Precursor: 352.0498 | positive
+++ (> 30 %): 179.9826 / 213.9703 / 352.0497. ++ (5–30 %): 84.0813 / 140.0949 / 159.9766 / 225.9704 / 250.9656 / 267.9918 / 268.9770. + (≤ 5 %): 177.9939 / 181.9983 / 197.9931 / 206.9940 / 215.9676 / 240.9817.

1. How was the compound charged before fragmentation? [M+H]+
2. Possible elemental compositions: C13H13ClF3N3OS (+1.5 ppm), C9H12ClFN7O3P (+3.8 ppm), C13H15F2NO4S2 (+4.2 ppm), C14H16Cl2FNO4 (-4.3 ppm), C13H16ClF2N3S2 (-4.8 ppm); 117 CHNOPSFCl formulas within 10 ppm
3. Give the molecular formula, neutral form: C13H13ClF3N3OS
4. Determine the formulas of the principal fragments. 267.9918 C8H6ClF3N3S+; 225.9704 C7H4ClF3NS+; 213.9703 C6H4ClF3NS+; 181.9983 C6H4ClF3N+; 179.9826 C6H2ClF3N+; 177.9939 C6H3F3NS+; 159.9766 C6HClF2N+; 140.0949 C7H12N2O+
5. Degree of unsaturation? 7
6. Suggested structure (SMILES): S(Cc1noc(C(C)(C)C)n1)c1ncc(C(F)(F)F)cc1Cl
7. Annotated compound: 2-{[(5-tert-butyl-1,2,4-oxadiazol-3-yl)methyl]sulfanyl}-3-chloro-5-(trifluoromethyl)pyridine
8. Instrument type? Bruker timsTOF Pro 2
9. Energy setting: 20/40/60 eV combined
10. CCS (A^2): 173.2
